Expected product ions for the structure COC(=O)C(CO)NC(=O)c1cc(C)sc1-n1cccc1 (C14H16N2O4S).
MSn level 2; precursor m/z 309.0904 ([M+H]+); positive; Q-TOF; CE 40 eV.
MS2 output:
strong (>30%): 162.0380 190.0327
medium (5-30%): 117.0581 118.0648 135.0274 164.0336
weak (<5%): 135.0238 191.0311
